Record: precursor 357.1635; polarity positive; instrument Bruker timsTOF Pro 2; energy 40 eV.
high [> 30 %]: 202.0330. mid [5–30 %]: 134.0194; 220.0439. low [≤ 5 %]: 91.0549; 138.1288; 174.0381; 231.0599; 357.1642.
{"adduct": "[M+H]+", "neutral_mass": "356.1558", "precursor_ion": "C20H25N2O2S+", "fragments": "220.0439 C11H10NO2S+, 202.0330 C11H8NOS+", "diagnostic_ions": "91.0549 = benzyl/tropylium", "formula": "C20H24N2O2S", "rdbe": "10", "groups": "amide, benzene ring, piperidine, thiazole", "smiles": "O=C(c1csc(Cc2ccccc2)n1)N1CCC(C2CCCO2)CC1"}
